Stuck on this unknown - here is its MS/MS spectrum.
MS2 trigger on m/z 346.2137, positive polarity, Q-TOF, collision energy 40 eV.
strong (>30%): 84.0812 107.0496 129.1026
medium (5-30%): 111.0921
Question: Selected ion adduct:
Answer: [M+H]+
Question: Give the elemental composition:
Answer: C19H27N3O3
Question: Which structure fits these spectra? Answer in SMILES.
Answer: CC1CCNC(=O)C1NC(=O)NCc1ccccc1OC1CCCC1
